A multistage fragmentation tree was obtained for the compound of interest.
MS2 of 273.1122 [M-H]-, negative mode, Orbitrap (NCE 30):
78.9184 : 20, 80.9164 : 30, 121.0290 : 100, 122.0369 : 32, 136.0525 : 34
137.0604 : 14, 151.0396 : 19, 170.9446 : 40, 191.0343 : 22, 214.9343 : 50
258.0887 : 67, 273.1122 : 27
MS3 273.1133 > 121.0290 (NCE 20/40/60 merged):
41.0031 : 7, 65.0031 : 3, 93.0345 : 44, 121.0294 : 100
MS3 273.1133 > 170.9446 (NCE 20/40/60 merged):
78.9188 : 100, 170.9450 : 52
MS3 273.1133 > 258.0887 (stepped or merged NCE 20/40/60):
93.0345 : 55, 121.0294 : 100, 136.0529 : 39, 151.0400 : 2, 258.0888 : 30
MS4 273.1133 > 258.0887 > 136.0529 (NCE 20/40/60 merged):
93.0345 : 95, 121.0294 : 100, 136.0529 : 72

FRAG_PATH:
C16H17O4- -(C9H12O2)-> C7H5O2-
C16H17O4- -(CH3)-> C15H14O4- -(C7H6O2)-> C8H8O2-
Write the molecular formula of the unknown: C16H18O4. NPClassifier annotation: Shikimates and Phenylpropanoids; Stilbenoids; Monomeric stilbenes. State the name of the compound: Gigantol. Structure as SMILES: COc1cc(O)cc(CCc2ccc(OC)c(O)c2)c1.
